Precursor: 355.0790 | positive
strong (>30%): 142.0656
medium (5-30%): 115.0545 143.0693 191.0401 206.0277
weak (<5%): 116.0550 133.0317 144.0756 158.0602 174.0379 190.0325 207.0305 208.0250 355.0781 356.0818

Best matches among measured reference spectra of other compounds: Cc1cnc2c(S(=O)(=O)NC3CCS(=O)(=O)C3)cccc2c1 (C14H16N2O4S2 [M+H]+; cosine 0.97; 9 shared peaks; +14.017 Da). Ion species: [M+H]+. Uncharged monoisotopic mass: 354.0708. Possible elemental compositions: C14H16FN4O2PS (+0.5 ppm), C15H18N2O4S2 (+2.6 ppm), C12H23Cl2F2O3P (-3.6 ppm), C11H18N2O9S (-4.5 ppm); 136 CHNOPSFCl formulas within 10 ppm. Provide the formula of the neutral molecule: C15H18N2O4S2. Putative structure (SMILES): Cc1cnc2c(S(=O)(=O)NCC3CCS(=O)(=O)C3)cccc2c1. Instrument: Bruker timsTOF Pro 2. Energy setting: 40 eV. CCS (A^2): 172.4.
